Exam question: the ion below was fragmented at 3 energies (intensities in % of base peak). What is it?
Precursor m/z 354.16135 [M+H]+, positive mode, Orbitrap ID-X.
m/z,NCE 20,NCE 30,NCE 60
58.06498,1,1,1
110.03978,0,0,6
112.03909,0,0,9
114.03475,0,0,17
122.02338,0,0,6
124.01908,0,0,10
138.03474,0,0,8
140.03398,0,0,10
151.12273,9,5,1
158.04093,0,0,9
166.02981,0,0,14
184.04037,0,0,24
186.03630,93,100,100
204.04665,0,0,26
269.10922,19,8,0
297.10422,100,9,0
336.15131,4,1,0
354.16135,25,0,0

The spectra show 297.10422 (C14H15F2N2O3+) as the strongest signal at low energy, with 186.03630 (C8H6F2NO2+) taking its place at high energy.
fragments	297.10422 C14H15F2N2O3+, 269.10922 C13H15F2N2O2+, 186.03630 C8H6F2NO2+, 166.02981 C8H5FNO2+
formula	C17H21F2N3O3
smiles	O=C(NC1CC1)C1CCCN(C(=O)c2cccnc2OCC(F)F)C1
